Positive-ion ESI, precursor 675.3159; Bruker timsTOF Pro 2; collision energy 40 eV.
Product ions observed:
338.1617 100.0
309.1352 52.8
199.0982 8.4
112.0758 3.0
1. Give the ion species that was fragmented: [2M+H]+
2. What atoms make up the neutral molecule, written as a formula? C18H19N5O2
3. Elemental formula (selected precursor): C36H39N10O4+
4. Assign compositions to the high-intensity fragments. 338.1617 C18H20N5O2+, 309.1352 C17H17N4O2+, 199.0982 C11H11N4+
5. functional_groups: amide; lactam; nitrile; benzene ring; pyrazole
6. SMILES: Cc1cc(NC(=O)C2(C)CCC(=O)NC2)nn1-c1cccc(C#N)c1
7. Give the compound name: N-[1-(3-cyanophenyl)-5-methyl-1H-pyrazol-3-yl]-3-methyl-6-oxopiperidine-3-carboxamide
